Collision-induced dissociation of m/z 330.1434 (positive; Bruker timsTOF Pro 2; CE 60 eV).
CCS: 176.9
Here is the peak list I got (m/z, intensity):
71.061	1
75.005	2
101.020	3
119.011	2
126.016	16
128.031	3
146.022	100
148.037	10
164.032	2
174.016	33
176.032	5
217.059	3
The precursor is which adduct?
[M+H]+
Deduce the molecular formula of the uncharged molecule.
C15H18F3N3O2
Write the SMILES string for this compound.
c1ncc(C(=O)N2CCNC(=O)C2CC(C)C)cc1C(F)(F)F
